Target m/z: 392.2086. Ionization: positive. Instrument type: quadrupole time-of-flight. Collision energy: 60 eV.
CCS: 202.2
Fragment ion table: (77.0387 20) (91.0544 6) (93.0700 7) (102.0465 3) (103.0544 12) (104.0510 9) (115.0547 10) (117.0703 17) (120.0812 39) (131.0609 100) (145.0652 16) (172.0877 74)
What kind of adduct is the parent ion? [M+H]+. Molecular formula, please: C22H25N5O2. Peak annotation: 172.0877 C10H10N3+, 145.0652 C10H9O+, 120.0812 C8H10N+, 117.0703 C9H9+, 77.0387 C6H5+. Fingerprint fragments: 91.0544 = benzyl/tropylium, 77.0387 = phenyl. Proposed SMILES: c1ccccc1C(NC(=O)CC(NC(C)=O)c1ccc(C)cc1)c1n[nH]c(C)n1. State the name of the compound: 3-acetamido-N-[(5-methyl-1H-1,2,4-triazol-3-yl)(phenyl)methyl]-3-(4-methylphenyl)propanamide.
